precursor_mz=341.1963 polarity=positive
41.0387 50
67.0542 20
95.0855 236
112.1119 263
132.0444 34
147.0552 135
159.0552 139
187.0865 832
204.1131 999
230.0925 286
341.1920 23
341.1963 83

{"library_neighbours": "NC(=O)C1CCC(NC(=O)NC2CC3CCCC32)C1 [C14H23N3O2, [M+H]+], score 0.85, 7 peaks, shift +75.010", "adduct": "[M+H]+", "neutral_mass": "340.1899", "formula": "C19H24N4O2", "fragments": "230.0925 C12H12N3O2+, 204.1131 C11H14N3O+, 187.0865 C11H11N2O+, 112.1119 C7H14N+, 95.0855 C7H11+", "rdbe": "10", "smiles": "CC(Cn1ncc2ccccc2c1=O)NC(=O)NC1CC2CCC1C2", "instrument": "Orbitrap ID-X", "collision_energy": "stepped or merged NCE 15/20/60"}
